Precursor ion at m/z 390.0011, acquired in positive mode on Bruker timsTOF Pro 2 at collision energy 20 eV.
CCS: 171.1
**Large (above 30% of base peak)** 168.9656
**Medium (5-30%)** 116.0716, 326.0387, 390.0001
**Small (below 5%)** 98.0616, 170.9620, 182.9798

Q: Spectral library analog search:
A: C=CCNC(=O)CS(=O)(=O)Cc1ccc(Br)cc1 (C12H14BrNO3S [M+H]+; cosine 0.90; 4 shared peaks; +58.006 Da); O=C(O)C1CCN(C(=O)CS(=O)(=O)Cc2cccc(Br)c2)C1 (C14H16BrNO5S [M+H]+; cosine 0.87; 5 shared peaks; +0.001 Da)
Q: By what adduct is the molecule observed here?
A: [M+H]+
Q: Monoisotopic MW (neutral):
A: 388.9933
Q: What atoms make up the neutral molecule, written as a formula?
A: C14H16BrNO5S
Q: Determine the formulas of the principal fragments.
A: 168.9656 C7H6Br+; 116.0716 C5H10NO2+; 98.0616 C5H8NO+
Q: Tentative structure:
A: c1(Br)ccc(CS(=O)(=O)CC(=O)N2CCC(C(=O)O)C2)cc1
Q: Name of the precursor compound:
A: 1-{2-[(4-bromophenyl)methanesulfonyl]acetyl}pyrrolidine-3-carboxylic acid
